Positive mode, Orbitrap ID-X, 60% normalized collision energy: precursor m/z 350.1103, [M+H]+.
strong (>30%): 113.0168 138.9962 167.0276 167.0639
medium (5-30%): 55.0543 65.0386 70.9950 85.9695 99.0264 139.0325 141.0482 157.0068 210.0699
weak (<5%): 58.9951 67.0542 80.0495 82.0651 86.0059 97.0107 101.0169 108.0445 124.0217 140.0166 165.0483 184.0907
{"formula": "C15H19N5OS2", "smiles": "C1(NC(=O)Nc2nc(C3CC3)cs2)CCN(c2nccs2)CC1"}
